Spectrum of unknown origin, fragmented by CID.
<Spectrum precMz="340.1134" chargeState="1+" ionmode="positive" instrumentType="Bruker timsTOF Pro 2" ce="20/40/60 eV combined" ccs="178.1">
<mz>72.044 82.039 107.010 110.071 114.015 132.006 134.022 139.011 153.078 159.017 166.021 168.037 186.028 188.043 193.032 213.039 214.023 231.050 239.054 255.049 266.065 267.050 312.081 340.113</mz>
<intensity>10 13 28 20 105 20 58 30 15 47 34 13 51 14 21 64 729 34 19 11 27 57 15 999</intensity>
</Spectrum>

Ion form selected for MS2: [M+H]+. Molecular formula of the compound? C13H12F3N7O. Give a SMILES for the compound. CCn1nncc1CNC(=O)c1cc2nccc(C(F)(F)F)n2n1.
